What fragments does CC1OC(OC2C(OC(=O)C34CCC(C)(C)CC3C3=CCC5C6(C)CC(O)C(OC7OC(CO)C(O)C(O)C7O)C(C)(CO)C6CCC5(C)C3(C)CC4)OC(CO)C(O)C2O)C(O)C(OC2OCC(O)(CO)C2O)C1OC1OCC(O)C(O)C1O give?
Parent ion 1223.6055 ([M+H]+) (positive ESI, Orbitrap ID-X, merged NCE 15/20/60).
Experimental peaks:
#mz,I %
85.0280,21
95.0852,17
97.0279,15
105.0695,15
111.0436,16
119.0851,21
129.0541,18
145.1009,19
147.0646,14
201.1633,16
273.0969,16
279.1073,40
309.1178,32
407.3303,15
423.3252,17
435.3252,27
453.3357,56
471.3460,100
489.3559,25
635.4135,22
